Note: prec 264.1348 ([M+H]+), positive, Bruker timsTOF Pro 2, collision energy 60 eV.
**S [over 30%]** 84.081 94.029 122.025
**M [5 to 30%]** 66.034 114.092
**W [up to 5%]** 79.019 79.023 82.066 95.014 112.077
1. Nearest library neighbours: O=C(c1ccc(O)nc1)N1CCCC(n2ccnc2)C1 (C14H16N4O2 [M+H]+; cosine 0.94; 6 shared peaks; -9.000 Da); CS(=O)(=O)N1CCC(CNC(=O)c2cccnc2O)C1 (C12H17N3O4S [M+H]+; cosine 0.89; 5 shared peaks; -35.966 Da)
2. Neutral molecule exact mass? 263.1270
3. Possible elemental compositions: C13H17N3O3 (+2.0 ppm), C10H18FN3O4 (-2.3 ppm), C13H17F4N (-8.3 ppm); 11 CHNOPSFCl formulas within 10 ppm
4. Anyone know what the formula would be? C13H17N3O3
5. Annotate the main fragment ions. 122.025 C6H4NO2+, 114.092 C6H12NO+, 94.029 C5H4NO+, 84.081 C5H10N+, 66.034 C4H4N+
6. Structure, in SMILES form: CNC(=O)C1CCCN(C(=O)c2ccc(O)nc2)C1
